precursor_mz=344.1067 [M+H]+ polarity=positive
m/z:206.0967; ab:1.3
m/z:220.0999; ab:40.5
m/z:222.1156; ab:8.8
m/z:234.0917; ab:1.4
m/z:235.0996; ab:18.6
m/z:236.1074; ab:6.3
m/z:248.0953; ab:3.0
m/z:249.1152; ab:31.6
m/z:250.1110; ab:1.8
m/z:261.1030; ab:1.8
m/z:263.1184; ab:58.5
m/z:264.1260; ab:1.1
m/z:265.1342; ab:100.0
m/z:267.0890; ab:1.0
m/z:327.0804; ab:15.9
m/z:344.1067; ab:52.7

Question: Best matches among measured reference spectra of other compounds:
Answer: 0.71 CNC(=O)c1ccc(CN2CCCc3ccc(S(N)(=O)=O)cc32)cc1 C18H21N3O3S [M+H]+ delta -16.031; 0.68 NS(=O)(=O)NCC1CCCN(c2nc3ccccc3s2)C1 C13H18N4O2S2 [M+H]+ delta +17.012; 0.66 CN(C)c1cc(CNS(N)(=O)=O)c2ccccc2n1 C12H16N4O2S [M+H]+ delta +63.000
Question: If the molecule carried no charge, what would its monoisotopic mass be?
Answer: 343.0991
Question: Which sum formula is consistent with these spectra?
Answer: C17H17N3O3S
Question: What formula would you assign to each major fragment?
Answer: 265.1342 C17H17N2O+, 263.1184 C17H15N2O+, 249.1152 C17H15NO+
Question: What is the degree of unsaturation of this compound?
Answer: 11
Question: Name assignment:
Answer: Enpp-1-IN-1
Question: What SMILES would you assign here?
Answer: c1cnc2cc(OC)ccc2c1-c1ccc(CNS(N)(=O)=O)cc1
Question: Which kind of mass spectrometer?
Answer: Orbitrap ID-X
Question: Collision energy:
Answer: merged NCE 20/45/60
